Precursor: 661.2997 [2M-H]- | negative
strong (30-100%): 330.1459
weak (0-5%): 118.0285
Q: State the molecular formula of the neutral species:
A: C17H21N3O4
Q: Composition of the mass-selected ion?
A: C34H41N6O8-
Q: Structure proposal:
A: Oc1cccc(-c2nnc(CNC3CCOC34CCOCC4)o2)c1
Q: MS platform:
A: Bruker timsTOF Pro 2
Q: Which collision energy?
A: 40 eV
Q: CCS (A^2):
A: 247.3
